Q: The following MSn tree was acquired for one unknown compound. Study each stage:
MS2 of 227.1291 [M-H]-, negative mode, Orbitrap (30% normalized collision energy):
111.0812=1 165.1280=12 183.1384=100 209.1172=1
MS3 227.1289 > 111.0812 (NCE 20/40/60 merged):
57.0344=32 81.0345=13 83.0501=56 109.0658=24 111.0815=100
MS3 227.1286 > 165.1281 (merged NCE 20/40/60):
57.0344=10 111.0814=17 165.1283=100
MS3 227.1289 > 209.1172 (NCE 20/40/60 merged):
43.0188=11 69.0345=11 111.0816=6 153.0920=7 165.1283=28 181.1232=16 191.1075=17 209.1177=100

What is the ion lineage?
C12H19O4- -(C5H8O3)-> C7H11O-
C12H19O4- -(CH2O3)-> C11H17O-
C12H19O4- -(H2O)-> C12H17O3-
formula	C12H20O4
class	Fatty Acyls / Fatty acids and conjugates
np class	Fatty acids > Fatty Acids and Conjugates
smiles	C(CCCCCCC=CC(=O)O)CC(=O)O
name	Traumatic acid
reported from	Meehania urticifolia
